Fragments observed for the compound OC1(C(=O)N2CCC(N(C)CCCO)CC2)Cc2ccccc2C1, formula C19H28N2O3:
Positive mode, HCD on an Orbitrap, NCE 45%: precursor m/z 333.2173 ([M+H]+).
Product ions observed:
mass	rel_int	assignment
42.0337	0.02	C2H4N+
55.0540	0.10	C4H7+
56.0492	0.17	C3H6N+
67.0539	0.04	C5H7+
72.0804	0.07	C4H10N+
84.0804	1.00	C5H10N+
90.0910	0.07	C4H12NO+
110.0596	0.04	C6H8NO+
117.0695	0.02	C9H9+
133.0644	0.12	C9H9O+
143.0488	0.03	C10H7O+
171.1125	0.03	C8H15N2O2+
